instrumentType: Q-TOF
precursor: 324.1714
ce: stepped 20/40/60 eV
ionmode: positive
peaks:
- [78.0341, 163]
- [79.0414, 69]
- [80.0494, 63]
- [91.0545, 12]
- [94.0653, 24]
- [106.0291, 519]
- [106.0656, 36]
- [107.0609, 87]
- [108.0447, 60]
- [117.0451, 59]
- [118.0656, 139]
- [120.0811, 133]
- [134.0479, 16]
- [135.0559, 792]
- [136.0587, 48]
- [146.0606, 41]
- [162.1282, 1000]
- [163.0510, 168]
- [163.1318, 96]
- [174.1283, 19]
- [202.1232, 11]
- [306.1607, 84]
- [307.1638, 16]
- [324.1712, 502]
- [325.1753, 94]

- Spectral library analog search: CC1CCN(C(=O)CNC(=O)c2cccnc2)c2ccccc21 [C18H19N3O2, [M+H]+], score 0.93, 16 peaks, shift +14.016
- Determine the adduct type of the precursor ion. [M+H]+
- Formula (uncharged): C19H21N3O2
- Assign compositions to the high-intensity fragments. 163.0510 C8H7N2O2+; 162.1282 C11H16N+; 135.0559 C7H7N2O+; 120.0811 C8H10N+; 118.0656 C8H8N+; 107.0609 C6H7N2+; 106.0291 C6H4NO+; 78.0341 C5H4N+
- Title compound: N-[2-(5-methyl-2,3,4,5-tetrahydro-1H-1-benzazepin-1-yl)-2-oxoethyl]pyridine-3-carboxamide
- Resolved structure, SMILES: CC1CCCN(C(=O)CNC(=O)c2cccnc2)c2ccccc21
